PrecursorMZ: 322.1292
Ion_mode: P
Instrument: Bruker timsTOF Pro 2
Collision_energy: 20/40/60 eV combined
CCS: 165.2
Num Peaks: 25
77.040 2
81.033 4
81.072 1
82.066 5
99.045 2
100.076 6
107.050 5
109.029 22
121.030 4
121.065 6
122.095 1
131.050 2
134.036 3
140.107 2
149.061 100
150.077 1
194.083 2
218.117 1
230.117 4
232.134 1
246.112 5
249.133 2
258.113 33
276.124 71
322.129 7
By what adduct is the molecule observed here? [M+H]+
Neutral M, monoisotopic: 321.1212
Formula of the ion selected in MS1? C16H20NO6+
What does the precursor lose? CH2O2 (formic acid (or H2O + CO)) to 276.124
Proposed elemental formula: C16H19NO6
Total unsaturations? 8
Substructure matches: carboxylic acid, amide, benzene ring
Canonical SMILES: CC1Oc2ccccc2OC1C(=O)NC1(C(=O)O)CCOCC1
Known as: 4-(3-methyl-2,3-dihydro-1,4-benzodioxine-2-amido)oxane-4-carboxylic acid
